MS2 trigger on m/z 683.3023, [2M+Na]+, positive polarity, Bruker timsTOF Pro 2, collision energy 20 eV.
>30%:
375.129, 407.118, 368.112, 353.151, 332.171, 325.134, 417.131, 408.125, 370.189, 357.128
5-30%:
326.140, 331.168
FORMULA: C18H22N2O4
